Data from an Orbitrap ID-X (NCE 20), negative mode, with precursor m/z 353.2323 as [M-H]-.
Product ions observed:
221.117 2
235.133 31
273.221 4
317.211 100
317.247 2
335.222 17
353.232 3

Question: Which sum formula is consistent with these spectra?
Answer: C20H34O5
Question: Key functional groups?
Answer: carboxylic acid; ketone; alcohol
Question: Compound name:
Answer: alprostadil
Question: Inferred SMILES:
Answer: C(=CC(O)CCCCC)C1C(O)CC(=O)C1CCCCCCC(=O)O
